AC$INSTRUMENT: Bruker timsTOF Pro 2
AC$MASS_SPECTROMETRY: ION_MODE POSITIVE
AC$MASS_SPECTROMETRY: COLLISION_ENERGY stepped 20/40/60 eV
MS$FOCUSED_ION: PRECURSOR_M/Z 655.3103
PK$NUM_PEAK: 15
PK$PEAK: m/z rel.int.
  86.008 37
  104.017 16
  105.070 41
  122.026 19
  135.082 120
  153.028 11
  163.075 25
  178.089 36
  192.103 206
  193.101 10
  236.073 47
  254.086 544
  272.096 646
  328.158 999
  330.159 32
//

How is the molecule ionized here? [2M+H]+. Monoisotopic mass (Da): 327.1504. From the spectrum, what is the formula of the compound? C16H25NO4S. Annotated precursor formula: C32H51N2O8S2+. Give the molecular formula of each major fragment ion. 328.158 C16H26NO4S+; 272.096 C12H18NO4S+; 254.086 C12H16NO3S+. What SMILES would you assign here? O=S(=O)(CCNC(=O)COc1c(C)cccc1C)C(C)(C)C.
